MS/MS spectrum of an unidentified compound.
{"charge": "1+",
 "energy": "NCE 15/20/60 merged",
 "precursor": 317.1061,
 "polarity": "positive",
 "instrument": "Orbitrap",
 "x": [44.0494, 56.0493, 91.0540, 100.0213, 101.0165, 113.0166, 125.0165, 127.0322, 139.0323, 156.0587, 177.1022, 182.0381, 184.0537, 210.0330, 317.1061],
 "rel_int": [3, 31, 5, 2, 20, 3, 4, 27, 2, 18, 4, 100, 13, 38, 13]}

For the [M+H]+ case the neutral comes to 317.1061 - 1.0073 = 316.0988 Da.
For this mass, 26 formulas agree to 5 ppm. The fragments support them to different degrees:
C14H18ClFN2O3 -0.6 ppm, 91%
C10H17ClN8S +0.9 ppm, 86%
C15H16N4O2S -1.8 ppm, 100%
C11H19ClF2N2O4 -4.2 ppm, 87%
Note: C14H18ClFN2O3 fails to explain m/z 101.0165, but C15H16N4O2S accounts for it as C3H5N2S+.
Of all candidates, C15H16N4O2S explains the product ions best (-1.8 ppm, RDBE 10).
My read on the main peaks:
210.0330 C8H8N3O2S+, loss of C7H9N
184.0537 C7H10N3OS+, loss of C8H7NO
182.0381 C7H8N3OS+, loss of C8H9NO
177.1022 C10H13N2O+, loss of C5H4N2OS
156.0587 C6H10N3S+, loss of C9H7NO2
127.0322 C5H7N2S+, loss of C10H10N2O2
101.0165 C3H5N2S+, loss of C12H12N2O2
91.0540 C7H7+, loss of C8H10N4O2S
56.0493 C3H6N+, loss of C12H11N3O2S
Structure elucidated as Cc1ccccc1NC(=O)N1CCN(c2nccs2)C(=O)C1; its formula is C15H16N4O2S.
